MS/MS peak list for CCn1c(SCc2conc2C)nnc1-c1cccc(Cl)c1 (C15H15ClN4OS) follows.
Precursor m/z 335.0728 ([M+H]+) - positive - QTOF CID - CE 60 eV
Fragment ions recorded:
- +++ (30-100%): 138.0110 212.0043 [C8H7ClN3S+] 238.0206 [C10H9ClN3S+]
- ++ (5-30%): 68.0495 [C4H6N+] 111.0002 [C6H4Cl+] 137.0031 153.0214 154.0293
